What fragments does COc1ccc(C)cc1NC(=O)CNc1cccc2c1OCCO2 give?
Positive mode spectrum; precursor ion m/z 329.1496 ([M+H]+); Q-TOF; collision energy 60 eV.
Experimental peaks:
strong (>30%): 109.0288 [C6H5O2+] 136.0399 [C7H6NO2+] 164.0711 [C9H10NO2+]
medium (5-30%): 65.0386 [C5H5+] 81.0335 [C5H5O+] 92.0496 [C6H6N+] 93.0339 [C6H5O+] 107.0494 [C7H7O+]
Ion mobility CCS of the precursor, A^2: 181.8
